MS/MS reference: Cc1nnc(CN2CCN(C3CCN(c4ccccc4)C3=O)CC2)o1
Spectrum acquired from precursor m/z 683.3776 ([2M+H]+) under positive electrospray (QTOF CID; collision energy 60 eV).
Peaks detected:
98.0838 / 65 C5H10N2+;
201.1030 / 58 C12H13N2O+;
215.1189 / 23 C13H15N2O+;
258.1611 / 999 C15H20N3O+;
342.1924 / 20 C18H24N5O2+
